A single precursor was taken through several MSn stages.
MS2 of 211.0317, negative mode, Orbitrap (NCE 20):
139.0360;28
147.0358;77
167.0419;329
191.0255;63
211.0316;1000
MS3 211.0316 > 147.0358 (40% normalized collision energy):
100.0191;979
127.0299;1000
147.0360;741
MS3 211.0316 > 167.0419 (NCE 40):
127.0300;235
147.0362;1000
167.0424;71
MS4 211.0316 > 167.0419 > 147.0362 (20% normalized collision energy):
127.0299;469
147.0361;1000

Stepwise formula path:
C9H5F2N2O2- -(CHFO2)-> C8H4FN2-
C9H5F2N2O2- -(CO2)-> C8H5F2N2- -(FH)-> C8H4FN2-
adduct: [M-H]-
formula: C9H6F2N2O2
name: 2-(difluoromethyl)-1H-1,3-benzodiazole-5-carboxylic acid
smiles: O=C(O)c1ccc2nc(C(F)F)[nH]c2c1
